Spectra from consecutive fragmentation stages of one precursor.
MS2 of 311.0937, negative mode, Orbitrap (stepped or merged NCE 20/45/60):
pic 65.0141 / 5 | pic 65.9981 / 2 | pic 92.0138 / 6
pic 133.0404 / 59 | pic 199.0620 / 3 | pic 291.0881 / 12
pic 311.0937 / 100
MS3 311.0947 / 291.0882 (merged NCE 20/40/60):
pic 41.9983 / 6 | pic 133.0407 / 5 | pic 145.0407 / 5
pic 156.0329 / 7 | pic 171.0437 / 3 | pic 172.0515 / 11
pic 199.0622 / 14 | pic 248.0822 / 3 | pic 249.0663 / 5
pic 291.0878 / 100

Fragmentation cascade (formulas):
C16H12FN4O2-, minus FH gives C16H11N4O2-
{"adduct": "[M-H]-", "formula": "C16H13FN4O2", "smiles": "Oc1cccc(Nc2ncc(F)c(Nc3cccc(O)c3)n2)c1"}
